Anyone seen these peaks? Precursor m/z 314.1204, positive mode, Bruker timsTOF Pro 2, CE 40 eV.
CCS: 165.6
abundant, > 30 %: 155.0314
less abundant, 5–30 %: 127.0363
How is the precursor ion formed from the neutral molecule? [M+H]+
Determine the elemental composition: C15H17F2NO4
RDBE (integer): 7
What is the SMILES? Cc1cc(F)c(C(=O)N(CC(=O)O)C2CCOCC2)cc1F
